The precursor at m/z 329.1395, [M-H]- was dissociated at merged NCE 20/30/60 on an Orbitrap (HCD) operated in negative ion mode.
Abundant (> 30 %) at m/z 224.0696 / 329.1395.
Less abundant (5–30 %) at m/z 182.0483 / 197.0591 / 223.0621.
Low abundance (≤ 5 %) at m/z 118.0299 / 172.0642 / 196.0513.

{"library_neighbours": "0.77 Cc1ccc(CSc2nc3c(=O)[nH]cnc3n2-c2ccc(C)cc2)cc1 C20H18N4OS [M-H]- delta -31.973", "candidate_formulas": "C12H22N6O3S (-1.9 ppm), C12H28ClN2O4P (-2.3 ppm), C10H16F2N10O (-2.7 ppm), C13H28Cl2N2O3 (-2.8 ppm), C20H18N4O (-3.9 ppm); 25 CHNOPSFCl formulas within 5 ppm", "formula": "C20H18N4O", "precursor_ion": "C20H17N4O-", "fragments": "224.0696 C12H8N4O-; 223.0621 C12H7N4O-", "class": "Pyrroles / Substituted pyrroles", "smiles": "CC(Nc1ncnc2[nH]c(-c3ccc(O)cc3)cc12)c1ccccc1"}
